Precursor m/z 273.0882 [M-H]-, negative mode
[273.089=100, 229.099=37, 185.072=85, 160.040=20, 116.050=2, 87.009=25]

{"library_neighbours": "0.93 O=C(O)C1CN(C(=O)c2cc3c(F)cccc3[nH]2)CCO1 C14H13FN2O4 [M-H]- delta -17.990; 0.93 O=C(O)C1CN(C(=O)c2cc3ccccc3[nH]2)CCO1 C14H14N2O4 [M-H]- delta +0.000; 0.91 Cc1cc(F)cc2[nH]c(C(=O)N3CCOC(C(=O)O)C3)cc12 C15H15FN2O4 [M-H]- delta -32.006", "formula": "C14H14N2O4", "precursor_ion": "C14H13N2O4-", "fragments": "229.099 C13H13N2O2-; 185.072 C11H9N2O-; 87.009 C3H3O3-", "smiles": "O=C(O)C1CN(C(=O)c2cccc3cc[nH]c23)CCO1", "instrument": "Bruker timsTOF Pro 2", "collision_energy": "20 eV", "ccs": "159.9"}
